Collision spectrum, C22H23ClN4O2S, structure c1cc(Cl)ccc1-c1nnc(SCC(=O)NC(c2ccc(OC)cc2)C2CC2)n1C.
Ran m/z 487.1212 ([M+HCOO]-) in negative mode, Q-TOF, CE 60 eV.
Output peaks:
{"mz_values": [118.030, 180.975, 186.056, 187.021, 187.064, 192.034, 208.983, 222.998, 224.006],
 "intensity_values": [3, 4, 3, 4, 5, 50, 12, 2, 100]}
